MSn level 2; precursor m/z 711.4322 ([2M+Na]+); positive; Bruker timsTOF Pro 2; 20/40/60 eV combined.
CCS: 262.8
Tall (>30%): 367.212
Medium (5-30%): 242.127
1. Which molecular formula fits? C19H28N4O2
2. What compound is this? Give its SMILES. CCc1ccnc(C(=O)N2CCN(C(=O)NC3CCCCC3)CC2)c1
